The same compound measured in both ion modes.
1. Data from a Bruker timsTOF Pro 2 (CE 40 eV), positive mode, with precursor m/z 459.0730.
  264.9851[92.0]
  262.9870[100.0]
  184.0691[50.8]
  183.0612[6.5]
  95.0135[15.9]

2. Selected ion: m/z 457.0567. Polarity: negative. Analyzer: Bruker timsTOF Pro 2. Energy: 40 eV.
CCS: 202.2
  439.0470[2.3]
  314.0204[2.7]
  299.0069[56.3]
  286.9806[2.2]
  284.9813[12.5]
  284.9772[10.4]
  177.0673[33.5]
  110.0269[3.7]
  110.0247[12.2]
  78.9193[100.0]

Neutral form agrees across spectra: 458.0657 from 459.0730 as [M+H]+; 458.0640 from 457.0567 as [M-H]-.
Formula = C22H20BrFN2O3
Fragments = from the [M+H]+ precursor, 262.9870 C13H9BrF+; 184.0691 C13H9F+; 183.0612 C13H8F+
Smiles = O=C(NCCCC(=O)NC(c1ccccc1)c1ccc(Br)cc1F)c1ccco1
